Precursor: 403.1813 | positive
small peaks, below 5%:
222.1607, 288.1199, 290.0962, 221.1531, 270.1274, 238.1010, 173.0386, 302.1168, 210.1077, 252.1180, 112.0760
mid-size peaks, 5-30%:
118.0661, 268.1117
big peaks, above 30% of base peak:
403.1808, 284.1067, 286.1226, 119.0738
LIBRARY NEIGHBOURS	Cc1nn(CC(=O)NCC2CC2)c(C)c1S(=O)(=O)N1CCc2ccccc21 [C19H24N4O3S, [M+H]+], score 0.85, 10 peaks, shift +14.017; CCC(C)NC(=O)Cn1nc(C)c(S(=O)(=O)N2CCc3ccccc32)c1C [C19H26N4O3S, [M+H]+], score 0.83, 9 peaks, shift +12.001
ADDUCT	[M+H]+
FORMULA	C20H26N4O3S
GROUPS	amide; aniline nitrogen; sulfonamide; benzene ring; pyrazole
SMILES	CCN(C(=O)Cn1nc(C)c(S(=O)(=O)N2CCc3ccccc32)c1C)C1CC1
INSTRUMENT	Bruker timsTOF Pro 2
COLLISION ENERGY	20 eV
CCS	196.5
